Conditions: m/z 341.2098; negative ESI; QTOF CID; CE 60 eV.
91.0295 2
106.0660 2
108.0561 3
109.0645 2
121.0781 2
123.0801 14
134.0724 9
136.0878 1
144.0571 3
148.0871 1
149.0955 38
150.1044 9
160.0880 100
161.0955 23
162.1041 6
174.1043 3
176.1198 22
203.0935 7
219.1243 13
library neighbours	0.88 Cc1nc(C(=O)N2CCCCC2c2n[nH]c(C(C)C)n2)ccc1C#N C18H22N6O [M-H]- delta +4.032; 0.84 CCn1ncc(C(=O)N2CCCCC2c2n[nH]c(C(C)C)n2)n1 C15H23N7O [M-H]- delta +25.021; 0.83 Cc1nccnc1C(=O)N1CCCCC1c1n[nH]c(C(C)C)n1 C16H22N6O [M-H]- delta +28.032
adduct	[M-H]-
formula	C18H26N6O
precursor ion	C18H25N6O-
rdbe	9
smiles	CCc1nnc(C)cc1C(=O)N1CCCCC1c1n[nH]c(C(C)C)n1
